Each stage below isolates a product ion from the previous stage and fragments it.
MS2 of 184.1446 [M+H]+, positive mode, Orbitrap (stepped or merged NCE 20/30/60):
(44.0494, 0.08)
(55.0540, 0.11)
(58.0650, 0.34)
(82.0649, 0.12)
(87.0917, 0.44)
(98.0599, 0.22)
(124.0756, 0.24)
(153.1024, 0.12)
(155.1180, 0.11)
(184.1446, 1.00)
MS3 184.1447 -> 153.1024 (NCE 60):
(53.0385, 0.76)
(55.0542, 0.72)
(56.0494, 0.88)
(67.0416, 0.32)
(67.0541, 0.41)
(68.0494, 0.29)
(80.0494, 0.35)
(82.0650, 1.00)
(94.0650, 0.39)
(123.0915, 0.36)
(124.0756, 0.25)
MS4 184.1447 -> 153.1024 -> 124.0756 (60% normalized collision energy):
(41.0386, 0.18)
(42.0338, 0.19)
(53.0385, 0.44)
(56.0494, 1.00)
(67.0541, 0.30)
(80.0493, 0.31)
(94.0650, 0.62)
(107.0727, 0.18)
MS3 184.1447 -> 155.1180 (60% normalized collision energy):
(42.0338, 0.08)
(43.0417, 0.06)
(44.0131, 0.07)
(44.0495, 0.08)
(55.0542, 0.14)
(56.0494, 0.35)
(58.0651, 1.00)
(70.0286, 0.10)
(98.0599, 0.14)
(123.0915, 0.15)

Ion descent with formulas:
C9H18N3O+ -(CH5N)-> C8H13N2O+ -(CH3N)-> C7H10NO+
C9H18N3O+ -(CH3N)-> C8H15N2O+
1. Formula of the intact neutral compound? C9H17N3O
2. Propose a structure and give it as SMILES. CN1CCNC(=O)C12CCNCC2
3. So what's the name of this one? 1-methyl-1,4,9-triazaspiro[5.5]undecan-5-one
